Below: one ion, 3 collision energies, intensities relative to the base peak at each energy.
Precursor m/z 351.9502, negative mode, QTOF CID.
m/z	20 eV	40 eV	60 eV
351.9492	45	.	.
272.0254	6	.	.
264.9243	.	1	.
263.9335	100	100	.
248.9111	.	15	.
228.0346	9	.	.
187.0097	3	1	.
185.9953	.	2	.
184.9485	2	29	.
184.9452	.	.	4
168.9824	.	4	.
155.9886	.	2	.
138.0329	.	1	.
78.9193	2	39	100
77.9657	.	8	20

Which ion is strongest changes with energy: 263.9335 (C7H7BrNO3S-) at the low end, 78.9193 (Br-) at the high end.
- What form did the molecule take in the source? [M-H]-
- Note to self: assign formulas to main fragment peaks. 263.9335 C7H7BrNO3S-; 78.9193 Br-; 77.9657 NO2S-
- Give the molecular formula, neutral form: C10H12BrNO6S
- What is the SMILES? c1c(OC)ccc(S(=O)(=O)NCC(O)C(=O)O)c1Br
- Compound: (2S)-3-(2-bromo-4-methoxybenzenesulfonamido)-2-hydroxypropanoic acid
